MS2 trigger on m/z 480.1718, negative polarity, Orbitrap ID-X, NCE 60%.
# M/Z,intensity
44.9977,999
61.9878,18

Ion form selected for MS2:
[M+HCOO]-
Candidate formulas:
C13H34N5O5PS2 (-0.7 ppm), C20H26FN5O3S (-1.0 ppm), C18H29NO11 (-1.1 ppm), C16H35Cl2N3O4S (+2.4 ppm); 80 CHNOPSFCl formulas within 5 ppm
Which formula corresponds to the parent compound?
C20H26FN5O3S
Name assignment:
1-(4-FLUOROPHENYL)-4-{1-[(1-METHYL-1H-IMIDAZOL-4-YL)SULFONYL]PIPERIDINE-4-CARBONYL}PIPERAZINE
Translate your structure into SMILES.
Cn1cnc(S(=O)(=O)N2CCC(C(=O)N3CCN(c4ccc(F)cc4)CC3)CC2)c1
